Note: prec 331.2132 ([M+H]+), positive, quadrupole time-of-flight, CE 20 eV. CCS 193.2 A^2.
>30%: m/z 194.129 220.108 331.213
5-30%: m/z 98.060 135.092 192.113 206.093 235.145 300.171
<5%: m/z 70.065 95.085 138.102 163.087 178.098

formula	C18H26N4O2
smiles	Cc1c(C2C(C(=O)NCC3=CCCCC3)CC(=O)N2C)cnn1C
